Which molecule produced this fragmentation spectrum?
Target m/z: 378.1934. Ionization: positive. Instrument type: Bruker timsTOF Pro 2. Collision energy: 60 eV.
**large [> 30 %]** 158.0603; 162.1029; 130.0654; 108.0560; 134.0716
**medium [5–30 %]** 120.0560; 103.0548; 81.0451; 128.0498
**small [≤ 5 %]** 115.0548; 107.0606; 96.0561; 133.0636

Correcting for [M+H]+, the parent compound comes out at 378.1934 - 1.0073 = 377.1861 Da.
We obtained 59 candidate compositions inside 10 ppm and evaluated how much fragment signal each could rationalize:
C18H24FN5O3 -0.5 ppm, 100%
C19H28N3O3P -1.9 ppm, 100%
C21H23N5O2 +2.5 ppm, 100%
Tied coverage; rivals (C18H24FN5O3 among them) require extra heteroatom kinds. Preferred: C21H23N5O2, +2.5 ppm, RDBE 13.
Diagnostic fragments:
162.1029 C9H12N3+, loss of C12H12N2O2
158.0603 C10H8NO+, loss of C11H16N4O
134.0716 C7H8N3+, loss of C14H16N2O2
130.0654 C9H8N+, loss of C12H16N4O2
120.0560 C6H6N3+, loss of C15H18N2O2
108.0560 C5H6N3+, loss of C16H18N2O2
81.0451 C4H5N2+, loss of C17H19N3O2
ID: CN(C(=O)Cc1cc2ccccc2[nH]c1=O)C1CCCN(c2cccnn2)C1  FORMULA: C21H23N5O2
